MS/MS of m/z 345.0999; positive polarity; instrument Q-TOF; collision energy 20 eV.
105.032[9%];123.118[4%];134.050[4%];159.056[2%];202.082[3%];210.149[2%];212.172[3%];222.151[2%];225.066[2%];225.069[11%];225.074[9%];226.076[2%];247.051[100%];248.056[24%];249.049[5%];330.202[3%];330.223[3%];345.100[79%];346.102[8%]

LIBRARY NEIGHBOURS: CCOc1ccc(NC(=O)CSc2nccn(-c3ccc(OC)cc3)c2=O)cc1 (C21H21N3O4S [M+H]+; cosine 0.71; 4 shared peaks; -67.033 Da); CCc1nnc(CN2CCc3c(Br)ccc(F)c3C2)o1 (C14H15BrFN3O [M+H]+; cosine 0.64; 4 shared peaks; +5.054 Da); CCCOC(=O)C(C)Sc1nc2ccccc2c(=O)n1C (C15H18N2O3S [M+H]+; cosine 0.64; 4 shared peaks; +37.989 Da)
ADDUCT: [M+Na]+
FORMULA: C14H18N4O3S
PRECURSOR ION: C14H18N4NaO3S+
FRAGMENTS: 247.051 C10H12N2NaO2S+, 225.069 C10H13N2O2S+
SMILES: CCc1noc(CN2CCCc3ccc(S(N)(=O)=O)cc32)n1
